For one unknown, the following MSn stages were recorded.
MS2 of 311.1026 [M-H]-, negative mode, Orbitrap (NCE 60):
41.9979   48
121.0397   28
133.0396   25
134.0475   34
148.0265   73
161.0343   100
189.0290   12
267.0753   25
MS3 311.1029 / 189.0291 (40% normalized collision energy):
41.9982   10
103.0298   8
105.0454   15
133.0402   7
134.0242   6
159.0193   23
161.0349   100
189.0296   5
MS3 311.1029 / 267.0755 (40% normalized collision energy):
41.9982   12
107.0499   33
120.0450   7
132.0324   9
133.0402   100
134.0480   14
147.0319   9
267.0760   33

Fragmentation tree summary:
C17H15N2O4-, minus C8H10O gives C9H5N2O3-
C17H15N2O4-, minus C2H4O gives C15H11N2O3-
{"formula": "C17H16N2O4", "smiles": "COc1c(C)cccc1C(=O)Nc1ccc2c(c1)NC(=O)CO2"}
